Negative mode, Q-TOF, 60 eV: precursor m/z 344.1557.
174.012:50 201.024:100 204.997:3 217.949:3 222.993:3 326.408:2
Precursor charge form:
[M-H]-
State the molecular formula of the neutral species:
C17H23N5OS
Library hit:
N-(3-ethoxy-4-methylpentyl)-3-(thiophen-3-yl)-[1,2,4]triazolo[4,3-b]pyridazin-6-amine
Which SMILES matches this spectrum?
CCOC(CCNc1ccc2nnc(-c3ccsc3)n2n1)C(C)C
